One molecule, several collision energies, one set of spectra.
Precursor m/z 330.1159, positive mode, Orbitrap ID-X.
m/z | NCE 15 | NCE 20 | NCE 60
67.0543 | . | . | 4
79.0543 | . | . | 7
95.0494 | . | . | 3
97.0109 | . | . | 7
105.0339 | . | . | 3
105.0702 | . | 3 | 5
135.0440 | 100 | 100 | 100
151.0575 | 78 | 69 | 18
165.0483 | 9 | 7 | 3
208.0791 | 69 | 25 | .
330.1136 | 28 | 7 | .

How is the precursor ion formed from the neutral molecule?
[M+H]+
Can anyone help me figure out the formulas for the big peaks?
151.0575 C9H11S+; 135.0440 C8H7O2+
Which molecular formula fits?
C18H19NO3S
Structure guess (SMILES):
COC(=O)c1ccc(C(=O)N(CCc2cccs2)C2CC2)cc1
